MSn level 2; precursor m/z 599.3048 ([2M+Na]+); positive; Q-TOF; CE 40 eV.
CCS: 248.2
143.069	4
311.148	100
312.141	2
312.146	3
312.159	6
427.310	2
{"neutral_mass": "288.1586", "formula": "C15H20N4O2"}
